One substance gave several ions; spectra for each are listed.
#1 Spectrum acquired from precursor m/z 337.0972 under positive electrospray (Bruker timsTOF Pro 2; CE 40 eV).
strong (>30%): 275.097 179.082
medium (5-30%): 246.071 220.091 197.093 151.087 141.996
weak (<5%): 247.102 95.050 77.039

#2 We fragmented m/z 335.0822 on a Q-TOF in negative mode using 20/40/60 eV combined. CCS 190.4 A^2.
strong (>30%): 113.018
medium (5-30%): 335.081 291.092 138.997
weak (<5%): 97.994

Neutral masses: 336.0899 from 337.0972 as [M+H]+, 336.0895 from 335.0822 as [M-H]-.
Empirical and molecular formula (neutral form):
C14H16N4O4S
Assigned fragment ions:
from the [M-H]- precursor, 291.092 C13H15N4O2S-, 138.997 C5H3N2OS-, 113.018 C4H5N2S-
Structure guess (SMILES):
CCc1n[nH]c(=O)c(C(=O)NCc2nc(C(=O)O)cs2)c1CC
